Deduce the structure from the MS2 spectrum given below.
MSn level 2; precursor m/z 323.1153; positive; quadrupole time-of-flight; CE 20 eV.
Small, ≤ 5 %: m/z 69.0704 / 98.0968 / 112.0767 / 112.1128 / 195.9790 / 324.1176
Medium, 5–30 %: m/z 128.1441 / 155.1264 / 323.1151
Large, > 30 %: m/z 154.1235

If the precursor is [M+H]+, then M = 323.1153 - 1.0073 = 322.1080 Da.
Mass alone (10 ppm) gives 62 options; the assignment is C12H17F3N4OS, error +1.6 ppm, RDBE 5.
Taking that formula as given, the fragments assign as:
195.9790 C4HF3N3OS+, loss of C8H17N
154.1235 C9H16NO+, loss of C3H2F3N3S
128.1441 C8H18N+, loss of C4F3N3OS
Answer: C12H17F3N4OS, C1(C(C)C)CCN(C(=O)Nc2nnc(C(F)(F)F)s2)CC1
